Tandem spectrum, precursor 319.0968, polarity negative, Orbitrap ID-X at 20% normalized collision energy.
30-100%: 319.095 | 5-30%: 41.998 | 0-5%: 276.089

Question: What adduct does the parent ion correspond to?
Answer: [M-H]-
Question: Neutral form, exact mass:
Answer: 320.1040
Question: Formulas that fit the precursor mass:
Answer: C15H17ClN4O2 (+0.2 ppm), C21H17FS (+1.8 ppm), C13H22ClN2O3P (-4.9 ppm), C13H21O7P (+5.0 ppm); 34 CHNOPSFCl formulas within 5 ppm
Question: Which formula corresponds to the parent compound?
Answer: C15H17ClN4O2
Question: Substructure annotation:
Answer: tertiary amine, aniline nitrogen, benzene ring, piperazine, pyrimidine, aryl chloride
Question: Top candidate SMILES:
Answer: O=c1cc(CN2CCN(c3ccc(Cl)cc3)CC2)[nH]c(=O)[nH]1
